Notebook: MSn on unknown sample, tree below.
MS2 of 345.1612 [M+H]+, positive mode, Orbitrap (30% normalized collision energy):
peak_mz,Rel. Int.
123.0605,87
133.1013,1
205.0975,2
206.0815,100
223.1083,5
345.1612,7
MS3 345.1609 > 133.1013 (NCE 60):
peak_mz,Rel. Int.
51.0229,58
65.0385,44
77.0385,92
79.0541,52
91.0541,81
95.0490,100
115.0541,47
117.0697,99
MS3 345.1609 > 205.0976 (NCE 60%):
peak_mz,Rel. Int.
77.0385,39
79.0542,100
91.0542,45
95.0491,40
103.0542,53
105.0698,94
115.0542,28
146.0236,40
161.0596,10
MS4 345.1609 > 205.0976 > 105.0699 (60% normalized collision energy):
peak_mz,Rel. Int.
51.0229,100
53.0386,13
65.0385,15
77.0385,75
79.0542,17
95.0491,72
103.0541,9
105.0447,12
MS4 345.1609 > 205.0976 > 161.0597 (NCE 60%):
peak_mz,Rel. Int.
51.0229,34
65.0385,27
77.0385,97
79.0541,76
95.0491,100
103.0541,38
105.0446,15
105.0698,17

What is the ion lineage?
C19H22FN2O3+ -(C8H9FO)-> C11H13N2O2+ -(C3H4N2O2)-> C8H9+
C19H22FN2O3+ -(C8H9FO)-> C11H13N2O2+ -(CH4N2)-> C10H9O2+
{"formula": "C19H21FN2O3", "smiles": "Cc1ccc(CNC(=O)c2coc3c2C(=O)NCC(C)(C)C3)cc1F"}
